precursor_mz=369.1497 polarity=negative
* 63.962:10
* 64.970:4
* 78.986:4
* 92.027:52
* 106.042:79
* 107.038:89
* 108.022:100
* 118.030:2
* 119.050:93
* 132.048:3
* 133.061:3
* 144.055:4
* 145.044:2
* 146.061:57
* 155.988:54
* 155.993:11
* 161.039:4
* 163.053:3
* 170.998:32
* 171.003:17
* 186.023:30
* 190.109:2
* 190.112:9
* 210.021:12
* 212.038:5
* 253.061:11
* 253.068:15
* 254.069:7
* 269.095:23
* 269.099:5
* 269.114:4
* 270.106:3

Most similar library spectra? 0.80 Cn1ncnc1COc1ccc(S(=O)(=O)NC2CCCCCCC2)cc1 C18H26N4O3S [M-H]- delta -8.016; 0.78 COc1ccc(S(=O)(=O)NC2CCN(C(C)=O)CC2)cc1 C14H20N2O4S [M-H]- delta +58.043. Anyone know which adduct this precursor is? [M-H]-. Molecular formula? C17H26N2O5S. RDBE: 6. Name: tert-butyl 4-(4-methoxybenzenesulfonamido)piperidine-1-carboxylate. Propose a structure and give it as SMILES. COc1ccc(S(=O)(=O)NC2CCN(C(=O)OC(C)(C)C)CC2)cc1. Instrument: Bruker timsTOF Pro 2. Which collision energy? 60 eV. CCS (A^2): 198.0.
